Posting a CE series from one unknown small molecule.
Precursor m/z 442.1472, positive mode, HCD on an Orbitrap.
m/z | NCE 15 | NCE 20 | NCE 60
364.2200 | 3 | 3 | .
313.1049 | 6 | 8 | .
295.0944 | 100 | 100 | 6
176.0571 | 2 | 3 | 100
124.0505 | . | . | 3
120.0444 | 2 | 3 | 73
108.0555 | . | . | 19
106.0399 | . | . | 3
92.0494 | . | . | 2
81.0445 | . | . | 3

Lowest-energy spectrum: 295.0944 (C14H11N6O2+) on top. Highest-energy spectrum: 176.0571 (C7H6N5O+) on top.
{"adduct": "[M+H]+", "formula": "C19H19N7O6", "smiles": "c1cc(NCc2cnc3[nH]c(N)nc(=O)c3n2)ccc1C(=O)NC(CCC(=O)O)C(=O)O", "name": "2-((4-((2-Amino-4-Oxo-1H-Pteridin-6-Yl)Methylamino)Benzoyl)Amino)Pentanedioic Acid"}
